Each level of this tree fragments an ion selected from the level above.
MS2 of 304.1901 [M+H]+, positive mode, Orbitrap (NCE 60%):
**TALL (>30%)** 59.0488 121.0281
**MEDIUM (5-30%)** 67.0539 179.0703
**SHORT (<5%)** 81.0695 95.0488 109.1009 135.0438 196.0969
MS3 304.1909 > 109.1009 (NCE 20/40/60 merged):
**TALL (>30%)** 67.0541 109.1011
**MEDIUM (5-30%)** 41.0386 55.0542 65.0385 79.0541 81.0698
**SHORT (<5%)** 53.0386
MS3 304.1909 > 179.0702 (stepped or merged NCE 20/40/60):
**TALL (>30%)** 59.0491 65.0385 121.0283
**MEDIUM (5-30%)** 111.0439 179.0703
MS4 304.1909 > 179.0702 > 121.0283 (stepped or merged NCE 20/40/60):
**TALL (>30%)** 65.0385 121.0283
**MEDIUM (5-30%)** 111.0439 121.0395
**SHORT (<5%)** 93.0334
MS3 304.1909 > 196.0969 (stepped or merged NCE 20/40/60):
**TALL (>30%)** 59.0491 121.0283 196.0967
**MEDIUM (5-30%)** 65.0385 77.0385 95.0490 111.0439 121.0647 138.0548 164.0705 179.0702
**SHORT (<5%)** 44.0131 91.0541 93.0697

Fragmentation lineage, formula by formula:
C18H26NO3+ -(C10H13NO3)-> C8H13+
C18H26NO3+ -(C8H15N)-> C10H11O3+ -(C3H6O)-> C7H5O2+
C18H26NO3+ -(C8H12)-> C10H14NO3+
{"formula": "C18H25NO3", "smiles": "COCCOc1ccc(C(=O)NCCC2=CCCCC2)cc1"}
